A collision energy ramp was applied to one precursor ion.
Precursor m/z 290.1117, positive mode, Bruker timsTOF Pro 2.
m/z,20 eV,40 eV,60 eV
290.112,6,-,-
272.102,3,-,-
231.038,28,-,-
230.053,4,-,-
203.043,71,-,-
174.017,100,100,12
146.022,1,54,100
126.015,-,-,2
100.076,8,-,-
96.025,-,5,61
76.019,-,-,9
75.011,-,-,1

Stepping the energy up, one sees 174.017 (C7H3F3NO+) lose its lead to 146.022 (C6H3F3N+).
Which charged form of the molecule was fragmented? [M+H]+
Peak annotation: 231.038 C9H6F3N2O2+; 203.043 C8H6F3N2O+; 174.017 C7H3F3NO+; 146.022 C6H3F3N+
What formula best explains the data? C12H14F3N3O2
SMILES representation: CC(C)NC(=O)CNC(=O)c1cccnc1C(F)(F)F
